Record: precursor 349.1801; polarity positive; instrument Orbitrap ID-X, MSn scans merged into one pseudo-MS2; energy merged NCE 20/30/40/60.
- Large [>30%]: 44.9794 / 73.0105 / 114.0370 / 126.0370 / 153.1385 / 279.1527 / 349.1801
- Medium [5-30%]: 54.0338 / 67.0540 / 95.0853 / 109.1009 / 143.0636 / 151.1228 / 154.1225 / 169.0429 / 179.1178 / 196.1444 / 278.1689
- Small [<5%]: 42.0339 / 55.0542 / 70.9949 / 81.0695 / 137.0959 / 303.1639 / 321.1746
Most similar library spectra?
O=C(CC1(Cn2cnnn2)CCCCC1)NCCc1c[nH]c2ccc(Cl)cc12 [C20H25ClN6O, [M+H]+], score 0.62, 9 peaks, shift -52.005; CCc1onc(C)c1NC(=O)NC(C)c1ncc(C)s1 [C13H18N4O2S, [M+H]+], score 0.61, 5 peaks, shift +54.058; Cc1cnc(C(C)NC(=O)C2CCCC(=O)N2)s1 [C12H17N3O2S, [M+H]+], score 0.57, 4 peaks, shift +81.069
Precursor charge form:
[M+H]+
MolecularFormula:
C16H24N6OS
Annotate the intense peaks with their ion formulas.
279.1527 C15H23N2OS+, 126.0370 C6H8NS+, 114.0370 C5H8NS+
What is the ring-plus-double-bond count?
8
SMILES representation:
Cc1csc(CCNC(=O)CC2(Cn3cnnn3)CCCCC2)n1
